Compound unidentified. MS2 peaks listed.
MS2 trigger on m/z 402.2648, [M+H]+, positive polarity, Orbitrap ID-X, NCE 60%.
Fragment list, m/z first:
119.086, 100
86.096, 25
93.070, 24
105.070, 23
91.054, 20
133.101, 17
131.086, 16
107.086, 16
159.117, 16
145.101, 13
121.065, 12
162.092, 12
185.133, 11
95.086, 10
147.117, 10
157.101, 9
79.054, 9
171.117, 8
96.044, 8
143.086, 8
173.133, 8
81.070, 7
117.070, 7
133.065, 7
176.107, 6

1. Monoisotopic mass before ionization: 401.2566
2. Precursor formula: C24H36NO4+
3. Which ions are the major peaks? 147.117 C11H15+, 107.086 C8H11+, 96.044 C5H6NO+, 86.096 C5H12N+, 81.070 C6H9+, 79.054 C6H7+
4. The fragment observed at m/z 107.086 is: C8H11+
5. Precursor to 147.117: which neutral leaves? C13H21NO4
6. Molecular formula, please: C24H35NO4
7. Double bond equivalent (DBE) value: 8
8. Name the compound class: Isoindolines
9. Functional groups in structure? lactone, lactam, alcohol
10. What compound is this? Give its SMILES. CC1=CC2C=C(C)C(C)C3C(CC(C)C)NC(=O)C23OC(=O)C=CCC(O)CC1
